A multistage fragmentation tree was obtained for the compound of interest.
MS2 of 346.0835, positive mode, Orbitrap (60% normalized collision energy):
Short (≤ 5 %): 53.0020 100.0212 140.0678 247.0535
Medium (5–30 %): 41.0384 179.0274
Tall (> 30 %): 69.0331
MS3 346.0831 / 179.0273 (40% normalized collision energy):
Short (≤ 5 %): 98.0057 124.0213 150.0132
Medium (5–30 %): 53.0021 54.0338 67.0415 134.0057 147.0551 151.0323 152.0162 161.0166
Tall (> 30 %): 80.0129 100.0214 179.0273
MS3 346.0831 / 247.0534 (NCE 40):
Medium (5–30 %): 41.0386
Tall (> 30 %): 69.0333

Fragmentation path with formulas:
C14H15F3N3O2S+, minus C6H8F3NO gives C8H7N2OS+
C14H15F3N3O2S+, minus C2H4F3N gives C12H11N2O2S+
ADDUCT: [M+H]+
FORMULA: C14H14F3N3O2S
SMILES: c1cc(-c2cccs2)nn(CC(C)C(=O)NCC(F)(F)F)c1=O
